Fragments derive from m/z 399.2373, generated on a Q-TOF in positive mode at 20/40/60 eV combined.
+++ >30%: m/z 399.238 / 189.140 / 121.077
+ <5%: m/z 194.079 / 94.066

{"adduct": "[M+H]+", "neutral_mass": "398.2293", "formula": "C20H29F3N4O", "fragments": "194.079 C8H11F3NO+", "smiles": "O=C(NC1CCCc2cn(C3CCCC3)nc21)C1CCN(CC(F)(F)F)CC1"}
